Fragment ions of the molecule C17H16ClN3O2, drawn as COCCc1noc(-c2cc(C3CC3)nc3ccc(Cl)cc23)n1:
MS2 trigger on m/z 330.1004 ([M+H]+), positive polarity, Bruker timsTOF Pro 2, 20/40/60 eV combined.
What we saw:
(330.101) 100 C17H17ClN3O2+ | (203.050) 90 | (167.074) 43 C12H9N+ | (272.059) 30 C14H11ClN3O+ | (202.042) 16 C12H9ClN+ | (188.027) 14 C11H7ClN+ | (229.053) 5 | (175.008) 5 | (245.048) 4
CCS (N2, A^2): 180.5
